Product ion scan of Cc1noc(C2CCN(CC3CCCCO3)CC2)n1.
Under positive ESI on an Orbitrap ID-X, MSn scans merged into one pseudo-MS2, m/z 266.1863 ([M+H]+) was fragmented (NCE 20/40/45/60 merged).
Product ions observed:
43.0178 79
55.0541 45
69.0446 77
79.0541 58
81.0697 154
96.0807 63
99.0802 40
137.0709 60
180.1131 187
182.1540 58
210.1489 121
266.1862 999
